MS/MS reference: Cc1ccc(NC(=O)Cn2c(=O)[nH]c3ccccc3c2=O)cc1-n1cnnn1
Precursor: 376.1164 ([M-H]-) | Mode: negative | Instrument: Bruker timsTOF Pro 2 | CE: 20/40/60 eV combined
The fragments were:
131.050 (12, C9H7O-), 146.072 (100), 157.041 (73, C9H5N2O-), 161.035 (9, C8H5N2O2-), 172.052 (24, C9H6N3O-), 175.051 (17, C9H7N2O2-), 201.031 (54, C10H5N2O3-), 286.111 (10), 304.121 (8), 330.101 (33), 348.112 (51), 376.117 (73, C18H14N7O3-)
